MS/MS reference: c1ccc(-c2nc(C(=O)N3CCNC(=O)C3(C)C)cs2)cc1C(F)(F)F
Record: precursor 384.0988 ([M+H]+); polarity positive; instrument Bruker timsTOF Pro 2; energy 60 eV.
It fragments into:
质荷比	相对强度
83.9911	0.051
112.0766	0.084
172.0376	0.275
184.0376	0.118
196.0377	0.038
200.9989	0.029
208.0035	0.074
228.0097	0.392
235.0145	0.200
255.0204	1.000
256.0079	0.607
274.0155	0.043
